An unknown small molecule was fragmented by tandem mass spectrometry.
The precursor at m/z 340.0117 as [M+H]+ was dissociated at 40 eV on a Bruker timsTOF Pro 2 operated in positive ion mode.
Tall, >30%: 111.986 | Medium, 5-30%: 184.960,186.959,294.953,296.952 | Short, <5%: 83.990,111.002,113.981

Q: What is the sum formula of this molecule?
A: C13H14BrN3OS
Q: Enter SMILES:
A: CN(C)Cc1ccc(NC(=O)c2cscn2)cc1Br
